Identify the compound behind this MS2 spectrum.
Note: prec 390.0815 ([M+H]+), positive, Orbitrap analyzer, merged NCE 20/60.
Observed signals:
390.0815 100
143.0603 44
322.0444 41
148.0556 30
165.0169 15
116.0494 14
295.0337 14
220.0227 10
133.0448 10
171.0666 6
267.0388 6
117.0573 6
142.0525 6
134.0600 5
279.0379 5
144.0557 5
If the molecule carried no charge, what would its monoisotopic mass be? 389.0747
Any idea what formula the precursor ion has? C20H13FN5OS+
Which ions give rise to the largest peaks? 322.0444 C17H9FN3OS+, 144.0557 C8H6N3+
Fragment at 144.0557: C8H6N3+
Going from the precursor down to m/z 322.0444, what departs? C3H4N2
Identify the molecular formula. C20H12FN5OS
How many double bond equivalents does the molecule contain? 17
Notes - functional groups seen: benzene ring; pyridine; thiophene; pyrazole; pyrimidine; aryl fluoride
Enter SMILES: O=c1[nH]c(-c2ccnc(-n3cccn3)c2)nc2cc(-c3ccc(F)cc3)sc12
